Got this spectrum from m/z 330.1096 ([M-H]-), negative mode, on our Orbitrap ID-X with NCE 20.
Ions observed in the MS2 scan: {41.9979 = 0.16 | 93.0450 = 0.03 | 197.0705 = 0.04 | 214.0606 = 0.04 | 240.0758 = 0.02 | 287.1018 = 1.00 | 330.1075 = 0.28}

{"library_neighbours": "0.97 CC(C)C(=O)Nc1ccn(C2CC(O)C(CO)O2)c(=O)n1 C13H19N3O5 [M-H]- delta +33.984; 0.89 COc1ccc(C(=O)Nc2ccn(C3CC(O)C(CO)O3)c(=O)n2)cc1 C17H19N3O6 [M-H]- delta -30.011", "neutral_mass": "331.1168", "formula": "C16H17N3O5", "class": "Pyrimidine nucleosides / Pyrimidine 2-deoxyribonucleosides", "smiles": "O=C(Nc1ccn(C2CC(O)C(CO)O2)c(=O)n1)c1ccccc1", "name": "N4-Benzoyl-2'-deoxycytidine"}
